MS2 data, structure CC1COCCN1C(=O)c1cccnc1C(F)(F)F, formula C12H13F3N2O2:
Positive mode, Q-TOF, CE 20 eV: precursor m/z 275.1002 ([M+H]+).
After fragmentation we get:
Mass	Height
146.0221	0.03
174.0167	1.00
177.0462	0.09
197.0533	0.05
217.0589	0.04
255.0949	0.22
275.1008	0.47
